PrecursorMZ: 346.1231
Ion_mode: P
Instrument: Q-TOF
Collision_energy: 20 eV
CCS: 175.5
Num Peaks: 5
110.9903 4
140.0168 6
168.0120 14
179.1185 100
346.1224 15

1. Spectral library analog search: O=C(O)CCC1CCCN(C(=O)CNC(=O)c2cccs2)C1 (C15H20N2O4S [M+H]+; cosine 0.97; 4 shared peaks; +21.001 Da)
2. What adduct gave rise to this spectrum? [M+H]+
3. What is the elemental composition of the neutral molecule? C17H19N3O3S
4. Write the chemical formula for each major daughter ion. 179.1185 C10H15N2O+, 168.0120 C7H6NO2S+, 140.0168 C6H6NOS+
5. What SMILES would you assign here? O=C(NCC(=O)N1CCN(c2ccccc2O)CC1)c1cccs1
